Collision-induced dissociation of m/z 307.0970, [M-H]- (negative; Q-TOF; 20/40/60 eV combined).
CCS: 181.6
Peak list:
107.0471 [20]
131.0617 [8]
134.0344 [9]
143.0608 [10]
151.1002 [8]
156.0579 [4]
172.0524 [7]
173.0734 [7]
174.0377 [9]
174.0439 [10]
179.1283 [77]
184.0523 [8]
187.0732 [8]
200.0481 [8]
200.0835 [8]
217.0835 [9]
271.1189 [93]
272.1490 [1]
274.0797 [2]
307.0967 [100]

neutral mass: 308.1040
formula: C14H17ClN4O2
smiles: CCN1CCN(C(=O)c2ccc(Cl)o2)CC1c1ncc[nH]1
name: 4-(5-chlorofuran-2-carbonyl)-1-ethyl-2-(1H-imidazol-2-yl)piperazine
